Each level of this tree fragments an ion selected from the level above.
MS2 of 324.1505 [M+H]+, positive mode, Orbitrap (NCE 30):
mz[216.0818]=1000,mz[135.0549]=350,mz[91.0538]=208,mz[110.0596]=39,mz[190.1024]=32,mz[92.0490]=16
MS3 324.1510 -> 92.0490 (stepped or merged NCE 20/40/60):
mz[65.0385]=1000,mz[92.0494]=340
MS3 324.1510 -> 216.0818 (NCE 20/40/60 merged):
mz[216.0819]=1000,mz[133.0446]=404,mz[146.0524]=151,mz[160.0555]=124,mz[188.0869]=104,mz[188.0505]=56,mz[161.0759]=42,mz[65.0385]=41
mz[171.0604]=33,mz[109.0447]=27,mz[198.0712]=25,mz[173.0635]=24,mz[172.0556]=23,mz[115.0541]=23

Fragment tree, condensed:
C19H19FN3O+ -(C13H13FN2O)-> C6H6N+
C19H19FN3O+ -(C6H8N2)-> C13H11FNO+
Proposed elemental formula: C19H18FN3O
Proposed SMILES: CCn1cc(-c2ccc(F)cc2)cc1C(=O)NCc1ccccn1
State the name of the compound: 1-ETHYL-4-(4-FLUOROPHENYL)-N-[(PYRIDIN-2-YL)METHYL]-1H-PYRROLE-2-CARBOXAMIDE
